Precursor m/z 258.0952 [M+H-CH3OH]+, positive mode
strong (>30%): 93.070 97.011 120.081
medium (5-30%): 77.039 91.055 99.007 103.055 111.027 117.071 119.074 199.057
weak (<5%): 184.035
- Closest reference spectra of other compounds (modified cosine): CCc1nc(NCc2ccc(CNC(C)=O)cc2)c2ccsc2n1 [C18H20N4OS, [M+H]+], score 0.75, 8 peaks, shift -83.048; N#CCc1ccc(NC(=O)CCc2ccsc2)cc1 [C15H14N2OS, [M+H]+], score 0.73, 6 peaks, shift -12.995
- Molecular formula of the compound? C16H19NO2S
- Key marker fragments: 91.055 = benzyl/tropylium, 77.039 = phenyl
- Predicted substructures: amide; methoxy; benzene ring; thiophene
- Top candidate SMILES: COCc1ccc(CNC(=O)CCc2cccs2)cc1
- Which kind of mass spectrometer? Bruker timsTOF Pro 2
- Collision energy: 40 eV
- CCS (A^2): 149.5
